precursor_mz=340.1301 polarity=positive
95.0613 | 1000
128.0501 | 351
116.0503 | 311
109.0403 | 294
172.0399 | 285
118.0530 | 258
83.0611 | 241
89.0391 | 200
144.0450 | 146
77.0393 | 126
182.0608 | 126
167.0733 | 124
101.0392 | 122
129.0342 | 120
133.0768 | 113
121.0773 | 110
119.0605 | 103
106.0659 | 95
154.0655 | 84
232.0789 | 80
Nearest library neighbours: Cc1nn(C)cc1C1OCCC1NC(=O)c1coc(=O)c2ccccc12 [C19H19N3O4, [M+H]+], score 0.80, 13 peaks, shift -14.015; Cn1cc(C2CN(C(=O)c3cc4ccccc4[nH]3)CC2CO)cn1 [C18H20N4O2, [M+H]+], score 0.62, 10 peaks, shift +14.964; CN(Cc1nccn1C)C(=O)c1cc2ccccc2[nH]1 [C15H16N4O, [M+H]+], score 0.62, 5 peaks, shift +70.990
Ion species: [M+H]+
Provide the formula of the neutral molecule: C18H17N3O4
Any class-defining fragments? 77.0393 = phenyl
Structure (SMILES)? Cn1nccc1C1OCCC1NC(=O)c1coc(=O)c2ccccc12
Instrument: Bruker timsTOF Pro 2
Which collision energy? 60 eV
Collision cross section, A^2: 183.0
